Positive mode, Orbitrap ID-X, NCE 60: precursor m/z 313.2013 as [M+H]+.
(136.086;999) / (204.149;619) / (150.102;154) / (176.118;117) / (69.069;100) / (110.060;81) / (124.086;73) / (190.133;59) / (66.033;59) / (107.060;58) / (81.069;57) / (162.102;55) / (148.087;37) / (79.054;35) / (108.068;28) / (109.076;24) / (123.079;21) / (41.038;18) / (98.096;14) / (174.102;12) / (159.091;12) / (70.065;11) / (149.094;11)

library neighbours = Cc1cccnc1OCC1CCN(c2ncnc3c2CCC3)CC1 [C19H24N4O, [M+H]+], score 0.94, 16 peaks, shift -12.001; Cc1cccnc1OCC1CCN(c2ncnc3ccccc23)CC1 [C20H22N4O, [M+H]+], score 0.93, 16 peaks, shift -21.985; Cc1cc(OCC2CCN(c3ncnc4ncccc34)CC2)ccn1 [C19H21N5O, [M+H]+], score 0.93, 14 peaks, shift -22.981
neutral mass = 312.1950
candidate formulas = C15H30F2O2S (+1.8 ppm), C8H22F2N10O (-1.9 ppm), C18H24N4O (-3.2 ppm); 12 CHNOPSFCl formulas within 5 ppm
formula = C18H24N4O
rdbe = 9
smiles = Cc1cc(OCC2CCN(c3ncnc(C)c3C)CC2)ccn1
